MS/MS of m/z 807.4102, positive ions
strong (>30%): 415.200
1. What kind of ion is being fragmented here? [2M+Na]+
2. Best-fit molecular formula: C24H28N2O3
3. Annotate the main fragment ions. 415.200 C24H28N2NaO3+
4. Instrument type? Bruker timsTOF Pro 2
5. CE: 60 eV
6. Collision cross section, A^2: 285.8
